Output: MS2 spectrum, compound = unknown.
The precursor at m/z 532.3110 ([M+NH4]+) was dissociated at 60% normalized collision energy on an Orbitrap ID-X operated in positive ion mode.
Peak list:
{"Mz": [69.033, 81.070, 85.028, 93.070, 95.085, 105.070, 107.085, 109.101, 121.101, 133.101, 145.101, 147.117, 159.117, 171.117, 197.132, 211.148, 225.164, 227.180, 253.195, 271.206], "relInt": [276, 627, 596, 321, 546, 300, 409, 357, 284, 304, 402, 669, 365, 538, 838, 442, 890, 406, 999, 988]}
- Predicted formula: C26H42O10
- What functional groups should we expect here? carboxylic acid, alcohol, glycoside, epoxide
- Annotated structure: CC1(CCOC2OC(CO)C(O)C(O)C2O)CCC23OC2(C1)C(O)CC1C(C)(C(=O)O)CCCC13C
